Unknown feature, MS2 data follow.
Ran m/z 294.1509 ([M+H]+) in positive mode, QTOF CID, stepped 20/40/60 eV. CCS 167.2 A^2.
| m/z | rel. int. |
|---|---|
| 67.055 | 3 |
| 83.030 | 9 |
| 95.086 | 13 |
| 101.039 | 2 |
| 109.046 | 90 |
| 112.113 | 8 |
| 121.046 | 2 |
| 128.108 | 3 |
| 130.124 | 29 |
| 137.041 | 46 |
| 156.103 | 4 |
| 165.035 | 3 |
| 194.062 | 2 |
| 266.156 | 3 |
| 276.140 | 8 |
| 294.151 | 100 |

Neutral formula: C16H20FNO3
Translate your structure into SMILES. CC1CCC(CO)CN1C(=O)C1Cc2cc(F)ccc2O1
Name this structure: [1-(5-fluoro-2,3-dihydro-1-benzofuran-2-carbonyl)-6-methylpiperidin-3-yl]methanol
